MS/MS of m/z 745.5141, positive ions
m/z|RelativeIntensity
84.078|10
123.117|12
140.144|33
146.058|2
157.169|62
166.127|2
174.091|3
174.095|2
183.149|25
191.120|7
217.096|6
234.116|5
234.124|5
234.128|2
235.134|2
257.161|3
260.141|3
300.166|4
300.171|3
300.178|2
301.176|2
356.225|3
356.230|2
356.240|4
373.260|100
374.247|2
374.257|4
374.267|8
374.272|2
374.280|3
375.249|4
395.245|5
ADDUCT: [2M+H]+
FORMULA: C21H32N4O2
FRAGMENTS: 373.260 C21H33N4O2+, 157.169 C9H21N2+, 140.144 C9H18N+
SMILES: C1CC1C(=O)Nc1cccc(CNC(=O)NC2CC(C)(C)NC(C)(C)C2)c1
NAME: N-[3-({[(2,2,6,6-tetramethylpiperidin-4-yl)carbamoyl]amino}methyl)phenyl]cyclopropanecarboxamide
INSTRUMENT: Bruker timsTOF Pro 2
COLLISION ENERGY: 60 eV
CCS: 274.3
